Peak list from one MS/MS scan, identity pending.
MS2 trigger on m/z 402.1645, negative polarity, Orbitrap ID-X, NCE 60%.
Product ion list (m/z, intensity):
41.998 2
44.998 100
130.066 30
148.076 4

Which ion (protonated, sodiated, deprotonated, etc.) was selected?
[M+HCOO]-
Mass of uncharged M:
357.1664
What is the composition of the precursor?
C18H23F3N3O4-
Major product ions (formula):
148.076 C9H10NO-, 130.066 C9H8N-
Seeing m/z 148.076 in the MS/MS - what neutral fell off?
C9H13F3N2O3
What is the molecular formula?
C17H22F3N3O2
What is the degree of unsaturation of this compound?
7
Present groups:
alcohol, tertiary amine, urea, benzene ring, pyrrolidine, trifluoromethyl
Elucidated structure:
O=C(NCC1CCN(CC(F)(F)F)C1)NC1c2ccccc2CC1O
